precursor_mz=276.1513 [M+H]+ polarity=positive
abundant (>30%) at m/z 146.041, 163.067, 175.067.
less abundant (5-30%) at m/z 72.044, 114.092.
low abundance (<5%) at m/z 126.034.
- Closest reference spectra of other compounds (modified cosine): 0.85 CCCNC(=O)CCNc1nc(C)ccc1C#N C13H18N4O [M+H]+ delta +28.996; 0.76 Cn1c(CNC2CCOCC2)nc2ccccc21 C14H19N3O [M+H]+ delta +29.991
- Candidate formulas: C15H18FN3O (+2.3 ppm), C8H15F2N9 (+7.9 ppm), C12H22FN3OS (-10.0 ppm); 13 CHNOPSFCl formulas within 10 ppm
- What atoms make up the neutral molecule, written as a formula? C15H18FN3O
- Which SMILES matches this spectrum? CCCNC(=O)CCNc1ccc2ccc(F)cc2n1
- MS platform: Bruker timsTOF Pro 2
- Energy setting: 40 eV
- Collision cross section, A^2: 163.5
